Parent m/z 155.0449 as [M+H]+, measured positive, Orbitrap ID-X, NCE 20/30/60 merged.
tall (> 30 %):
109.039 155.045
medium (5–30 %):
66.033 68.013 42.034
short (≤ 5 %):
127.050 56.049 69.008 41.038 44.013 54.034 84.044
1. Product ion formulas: 127.050 C5H7N2O2+; 109.039 C5H5N2O+
2. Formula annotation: C6H6N2O3
3. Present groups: carboxylic acid; pyrimidine
4. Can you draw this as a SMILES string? Cc1cc(C(=O)O)nc(=O)[nH]1
